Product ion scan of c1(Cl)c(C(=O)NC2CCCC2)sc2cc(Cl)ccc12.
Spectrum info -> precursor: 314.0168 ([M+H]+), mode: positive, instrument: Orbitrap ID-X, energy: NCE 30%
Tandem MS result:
245.9542[100]  228.9276[36]  314.0168[18]  158.9759[15]  202.9483[6]
